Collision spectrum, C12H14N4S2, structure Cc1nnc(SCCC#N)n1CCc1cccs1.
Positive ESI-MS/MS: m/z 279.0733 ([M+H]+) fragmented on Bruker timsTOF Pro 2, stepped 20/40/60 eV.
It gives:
111.027 100 (C6H7S+)
116.028 20 (C3H6N3S+)
169.055 18 (C6H9N4S+)
77.039 12
78.047 4
67.055 4
CCS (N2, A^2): 155.9
